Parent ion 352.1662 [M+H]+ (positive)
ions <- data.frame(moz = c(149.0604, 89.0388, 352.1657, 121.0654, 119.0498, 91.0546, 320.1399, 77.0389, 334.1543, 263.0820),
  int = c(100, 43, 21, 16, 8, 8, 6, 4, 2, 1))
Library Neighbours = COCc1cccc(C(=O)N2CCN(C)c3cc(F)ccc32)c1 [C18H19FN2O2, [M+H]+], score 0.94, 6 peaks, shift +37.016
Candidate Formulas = C20H21N3O3 (+1.8 ppm), C18H26NO4P (-2.9 ppm), C13H18FN9O2 (+6.2 ppm); 53 CHNOPSFCl formulas within 10 ppm
Formula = C20H21N3O3
Fragments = 149.0604 C9H9O2+; 121.0654 C8H9O+; 89.0388 C7H5+
Diagnostic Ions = 91.0546 = benzyl/tropylium; 77.0389 = phenyl
Groups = amide; methoxy; benzene ring; pyrimidine
Smiles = C(=O)(c1cccc(COC)c1)N(CC)Cc1nc2ccccc2c(=O)[nH]1
Instrument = Bruker timsTOF Pro 2
Collision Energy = 20/40/60 eV combined
Ccs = 187.9
